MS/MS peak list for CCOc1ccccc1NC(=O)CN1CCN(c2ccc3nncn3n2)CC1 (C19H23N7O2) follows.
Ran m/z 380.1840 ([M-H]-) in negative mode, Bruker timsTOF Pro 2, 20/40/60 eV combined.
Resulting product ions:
380.1839, 1000;
352.1529, 226;
243.0996, 594;
160.0617, 34;
134.0476, 265;
134.0247, 416;
119.0358, 175;
108.0459, 738;
107.0373, 87;
92.0259, 27
